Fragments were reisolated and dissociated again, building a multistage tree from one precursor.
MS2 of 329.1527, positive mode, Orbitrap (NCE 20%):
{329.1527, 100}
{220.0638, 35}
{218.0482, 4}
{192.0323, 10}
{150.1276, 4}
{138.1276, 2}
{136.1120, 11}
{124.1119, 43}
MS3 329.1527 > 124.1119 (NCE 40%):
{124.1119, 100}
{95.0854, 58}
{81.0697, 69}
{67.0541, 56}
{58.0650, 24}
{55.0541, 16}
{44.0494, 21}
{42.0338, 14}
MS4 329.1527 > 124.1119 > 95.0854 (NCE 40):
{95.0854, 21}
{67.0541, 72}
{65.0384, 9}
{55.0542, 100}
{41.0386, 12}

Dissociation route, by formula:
C18H22ClN4+ -(C10H8ClN3)-> C8H14N+ -(CH3N)-> C7H11+
Which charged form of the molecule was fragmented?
[M+H]+
From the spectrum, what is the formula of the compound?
C18H21ClN4
Propose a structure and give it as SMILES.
C12CCCC1CN(C1CN(c3cnc4cc(Cl)ccc4n3)C1)C2
What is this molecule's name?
6-chloro-2-(3-{octahydrocyclopenta[c]pyrrol-2-yl}azetidin-1-yl)quinoxaline
